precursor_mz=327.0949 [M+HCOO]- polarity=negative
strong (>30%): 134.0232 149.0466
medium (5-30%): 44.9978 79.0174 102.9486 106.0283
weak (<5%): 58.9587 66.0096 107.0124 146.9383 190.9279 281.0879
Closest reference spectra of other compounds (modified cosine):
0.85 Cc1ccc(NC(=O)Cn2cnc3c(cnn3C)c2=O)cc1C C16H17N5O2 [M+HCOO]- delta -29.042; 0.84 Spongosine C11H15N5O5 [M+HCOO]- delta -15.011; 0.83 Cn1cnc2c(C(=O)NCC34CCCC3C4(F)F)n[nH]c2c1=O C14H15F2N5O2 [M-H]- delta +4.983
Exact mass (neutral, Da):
282.0964
Provide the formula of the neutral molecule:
C11H14N4O5
Q: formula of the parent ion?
C12H15N4O7-
Fragment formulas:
149.0466 C6H5N4O-; 134.0232 C5H2N4O-; 106.0283 C4H2N4-
Equivalents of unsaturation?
7
Known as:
1-Methylinosine
Annotation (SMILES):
Cn1cnc2c(ncn2C2OC(CO)C(O)C2O)c1=O
Instrument:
Orbitrap ID-X, MSn scans merged into one pseudo-MS2
Energy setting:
stepped or merged NCE 15/20/40/60
